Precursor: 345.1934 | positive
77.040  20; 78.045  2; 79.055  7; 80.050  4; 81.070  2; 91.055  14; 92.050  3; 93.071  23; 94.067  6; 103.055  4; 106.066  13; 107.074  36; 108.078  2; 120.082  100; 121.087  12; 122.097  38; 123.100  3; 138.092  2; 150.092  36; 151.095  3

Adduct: [M+H]+
Candidate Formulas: C16H29N2O4P (-1.1 ppm), C10H29ClN8OS (-3.6 ppm), C18H24N4O3 (+3.7 ppm), C18H32O2S2 (+5.1 ppm), C17H29ClF4 (-9.5 ppm); 41 CHNOPSFCl formulas within 10 ppm
Formula: C18H24N4O3
Smiles: COc1nc(C)cc(C)c1CN1CC2COCC2(c2nnc(C)o2)C1
Instrument: Bruker timsTOF Pro 2
Collision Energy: 60 eV
